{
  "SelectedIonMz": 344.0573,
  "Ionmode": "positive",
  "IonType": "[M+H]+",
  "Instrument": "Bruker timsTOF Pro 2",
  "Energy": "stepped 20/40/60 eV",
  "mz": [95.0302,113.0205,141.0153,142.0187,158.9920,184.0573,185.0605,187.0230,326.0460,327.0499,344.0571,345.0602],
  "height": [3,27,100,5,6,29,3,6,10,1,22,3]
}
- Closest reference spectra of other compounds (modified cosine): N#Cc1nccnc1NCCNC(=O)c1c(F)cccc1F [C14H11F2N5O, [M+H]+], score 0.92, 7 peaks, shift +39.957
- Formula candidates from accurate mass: C15H12F3NO3S (+3.0 ppm), C12H11ClFN5O4 (+4.9 ppm), C9H15ClFN5O4S (-5.0 ppm), C11H11FN5O5P (+5.4 ppm); 104 CHNOPSFCl formulas within 10 ppm
- Deduce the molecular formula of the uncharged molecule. C15H12F3NO3S
- Assign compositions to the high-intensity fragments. 326.0460 C15H11F3NO2S+; 184.0573 C9H8F2NO+
- Parent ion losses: H2O (water) to 326.0460
- Proposed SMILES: O=C(NCCS(=O)(=O)c1ccccc1F)c1cc(F)ccc1F
- Exam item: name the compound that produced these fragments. 2,5-difluoro-N-[2-(2-fluorobenzenesulfonyl)ethyl]benzamide
